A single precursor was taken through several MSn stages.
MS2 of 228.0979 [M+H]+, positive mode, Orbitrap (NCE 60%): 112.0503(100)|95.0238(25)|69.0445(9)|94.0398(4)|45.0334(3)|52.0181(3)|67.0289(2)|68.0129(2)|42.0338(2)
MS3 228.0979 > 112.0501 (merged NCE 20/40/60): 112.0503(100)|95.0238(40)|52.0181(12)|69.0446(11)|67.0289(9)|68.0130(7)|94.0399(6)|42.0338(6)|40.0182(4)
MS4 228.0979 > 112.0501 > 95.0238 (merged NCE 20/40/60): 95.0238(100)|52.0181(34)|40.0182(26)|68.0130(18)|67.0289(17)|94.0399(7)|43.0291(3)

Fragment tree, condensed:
C9H14N3O4+ -(C5H8O3)-> C4H6N3O+ -(H3N)-> C4H3N2O+
Formula: C9H13N3O4
Smiles: Nc1ccn(C2CC(O)C(CO)O2)c(=O)n1
